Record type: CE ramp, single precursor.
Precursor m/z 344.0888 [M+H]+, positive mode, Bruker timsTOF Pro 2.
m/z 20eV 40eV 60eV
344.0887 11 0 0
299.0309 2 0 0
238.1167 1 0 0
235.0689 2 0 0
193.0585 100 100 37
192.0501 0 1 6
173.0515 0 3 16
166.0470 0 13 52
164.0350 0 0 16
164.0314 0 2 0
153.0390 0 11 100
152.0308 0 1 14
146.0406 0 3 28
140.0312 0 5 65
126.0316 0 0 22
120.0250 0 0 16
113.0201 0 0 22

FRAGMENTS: 193.0585 C10H7F2N2+; 173.0515 C10H6FN2+; 113.0201 C6H3F2+
FORMULA: C14H15F2N3O3S
NAME: 2-{[1-(2,4-difluorophenyl)-1H-pyrazol-3-yl]methanesulfonyl}-N,N-dimethylacetamide
SMILES: CN(C)C(=O)CS(=O)(=O)Cc1ccn(-c2ccc(F)cc2F)n1
